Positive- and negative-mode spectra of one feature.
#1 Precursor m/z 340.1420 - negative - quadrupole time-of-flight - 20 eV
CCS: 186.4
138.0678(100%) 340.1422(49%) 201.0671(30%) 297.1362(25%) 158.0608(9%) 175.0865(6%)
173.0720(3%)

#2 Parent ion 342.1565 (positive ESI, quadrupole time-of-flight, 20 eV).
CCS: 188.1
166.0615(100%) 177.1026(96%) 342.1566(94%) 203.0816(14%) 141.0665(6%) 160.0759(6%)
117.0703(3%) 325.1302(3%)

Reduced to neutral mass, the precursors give 341.1493 from 340.1420 as [M-H]-, 341.1492 from 342.1565 as [M+H]+.
Molecular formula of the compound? C17H19N5O3. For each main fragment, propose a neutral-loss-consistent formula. from the [M+H]+ precursor, 203.0816 C11H11N2O2+, 177.1026 C10H13N2O+, 166.0615 C7H8N3O2+, 160.0759 C10H10NO+, 117.0703 C9H9+. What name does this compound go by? N2-[6-(methoxymethyl)pyrimidin-4-yl]-1,2,3,4-tetrahydroisoquinoline-2,5-dicarboxamide. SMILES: c1ccc2c(c1C(N)=O)CCN(C(=O)Nc1cc(COC)ncn1)C2.
